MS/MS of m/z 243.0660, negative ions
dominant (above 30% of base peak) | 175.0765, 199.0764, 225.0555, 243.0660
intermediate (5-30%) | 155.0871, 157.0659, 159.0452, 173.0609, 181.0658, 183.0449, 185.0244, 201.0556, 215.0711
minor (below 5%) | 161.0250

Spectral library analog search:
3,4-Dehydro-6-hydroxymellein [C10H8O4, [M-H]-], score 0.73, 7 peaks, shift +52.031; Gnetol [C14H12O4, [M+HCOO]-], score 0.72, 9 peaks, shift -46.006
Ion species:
[M-H]-
Give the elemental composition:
C14H12O4
Biosynthetic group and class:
Shikimates and Phenylpropanoids / Stilbenoids
Substructures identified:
phenol; benzene ring
SMILES:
Oc1cc(O)cc(C=Cc2ccc(O)cc2O)c1
Any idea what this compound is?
Oxyresveratrol
Family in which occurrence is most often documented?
Moraceae
Instrument:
Orbitrap ID-X
CE:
NCE 30
